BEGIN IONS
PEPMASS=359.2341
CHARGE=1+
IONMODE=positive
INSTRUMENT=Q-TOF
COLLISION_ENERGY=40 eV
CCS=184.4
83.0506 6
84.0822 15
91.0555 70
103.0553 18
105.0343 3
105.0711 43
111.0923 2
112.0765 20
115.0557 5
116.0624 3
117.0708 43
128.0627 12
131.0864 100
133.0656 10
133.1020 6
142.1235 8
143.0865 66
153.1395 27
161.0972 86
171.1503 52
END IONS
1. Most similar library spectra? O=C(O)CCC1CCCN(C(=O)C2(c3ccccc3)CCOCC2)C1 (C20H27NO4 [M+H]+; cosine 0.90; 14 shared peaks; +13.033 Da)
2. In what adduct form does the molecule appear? [M+H]+
3. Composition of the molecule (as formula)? C21H30N2O3
4. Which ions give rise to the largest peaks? 161.0972 C11H13O+; 131.0864 C10H11+; 91.0555 C7H7+
5. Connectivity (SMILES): CCCNC(=O)C1CCCN(C(=O)C2(c3ccccc3)CCOCC2)C1
6. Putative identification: 1-(4-phenyloxane-4-carbonyl)-N-propylpiperidine-3-carboxamide
